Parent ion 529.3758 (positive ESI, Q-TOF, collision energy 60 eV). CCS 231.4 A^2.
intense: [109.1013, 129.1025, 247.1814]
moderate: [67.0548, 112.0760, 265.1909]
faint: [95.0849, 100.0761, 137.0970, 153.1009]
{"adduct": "[2M+H]+", "formula": "C15H24N2O2", "fragments": "247.1814 C15H23N2O+; 129.1025 C6H13N2O+; 109.1013 C8H13+", "groups": "amide, lactam", "smiles": "O=C(CC1CC2CCC1C2)NCCC1CCC(=O)N1", "name": "2-{bicyclo[2.2.1]heptan-2-yl}-N-{2-[(2S)-5-oxopyrrolidin-2-yl]ethyl}acetamide"}
